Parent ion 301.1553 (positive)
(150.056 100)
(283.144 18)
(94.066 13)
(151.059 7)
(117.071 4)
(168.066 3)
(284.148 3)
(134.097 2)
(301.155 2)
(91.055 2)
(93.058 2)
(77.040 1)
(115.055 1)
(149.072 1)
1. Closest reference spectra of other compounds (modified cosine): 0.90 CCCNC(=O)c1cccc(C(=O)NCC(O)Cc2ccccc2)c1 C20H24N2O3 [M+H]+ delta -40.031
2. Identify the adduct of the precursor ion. [M+H]+
3. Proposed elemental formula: C17H20N2O3
4. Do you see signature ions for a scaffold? 91.055 = benzyl/tropylium
5. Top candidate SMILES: Cc1cc(C)c(C(=O)NCC(O)Cc2ccccc2)c(=O)[nH]1
6. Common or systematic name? N-(2-hydroxy-3-phenylpropyl)-4,6-dimethyl-2-oxo-1,2-dihydropyridine-3-carboxamide
7. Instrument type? Bruker timsTOF Pro 2
8. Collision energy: 20/40/60 eV combined
9. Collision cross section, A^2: 171.5
